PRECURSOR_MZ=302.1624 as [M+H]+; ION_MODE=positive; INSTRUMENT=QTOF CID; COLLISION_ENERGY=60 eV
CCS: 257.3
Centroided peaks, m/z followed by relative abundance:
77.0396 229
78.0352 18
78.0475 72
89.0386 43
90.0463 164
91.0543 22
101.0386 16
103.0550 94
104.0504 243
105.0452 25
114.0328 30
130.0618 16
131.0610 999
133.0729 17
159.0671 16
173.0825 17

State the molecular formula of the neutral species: C15H19N5O2
Identify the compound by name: 1-(2,2-dimethylmorpholin-4-yl)-2-[4-(1H-1,2,3,4-tetrazol-1-yl)phenyl]ethan-1-one
In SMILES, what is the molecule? CC1(C)CN(C(=O)Cc2ccc(-n3cnnn3)cc2)CCO1
